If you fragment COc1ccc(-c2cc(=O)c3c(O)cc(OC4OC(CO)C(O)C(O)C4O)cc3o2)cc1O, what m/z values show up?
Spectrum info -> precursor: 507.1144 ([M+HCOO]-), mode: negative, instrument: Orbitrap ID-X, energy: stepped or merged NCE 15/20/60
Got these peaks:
461.1103:6 299.0560:100 284.0319:79 283.0245:2
